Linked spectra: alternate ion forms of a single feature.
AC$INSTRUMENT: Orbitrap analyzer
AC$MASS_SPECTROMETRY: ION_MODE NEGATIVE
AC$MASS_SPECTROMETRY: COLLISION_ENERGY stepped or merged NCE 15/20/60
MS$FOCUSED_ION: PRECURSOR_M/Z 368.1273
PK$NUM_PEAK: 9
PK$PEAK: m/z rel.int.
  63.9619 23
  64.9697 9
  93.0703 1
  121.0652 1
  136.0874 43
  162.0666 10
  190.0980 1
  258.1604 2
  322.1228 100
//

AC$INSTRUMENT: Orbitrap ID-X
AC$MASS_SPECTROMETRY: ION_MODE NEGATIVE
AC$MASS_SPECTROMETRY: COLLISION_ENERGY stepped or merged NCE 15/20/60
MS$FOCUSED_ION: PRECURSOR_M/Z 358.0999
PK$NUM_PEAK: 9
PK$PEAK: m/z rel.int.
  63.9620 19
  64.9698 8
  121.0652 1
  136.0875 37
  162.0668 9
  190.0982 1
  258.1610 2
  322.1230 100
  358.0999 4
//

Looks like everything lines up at 323.1291 from 368.1273 as [M+HCOO]-; 323.1305 from 358.0999 as [M+Cl]- neutral.
FORMULA	C15H21N3O3S
FRAGMENTS	from the [M+HCOO]- precursor, 322.1228 C15H20N3O3S-; 162.0666 C8H8N3O-; 136.0874 C7H10N3-; 64.9697 HO2S-; 63.9619 O2S-
SMILES	C1CC1c1[nH]nc(NC(=O)C2CC23CCS(=O)(=O)CC3)c1C
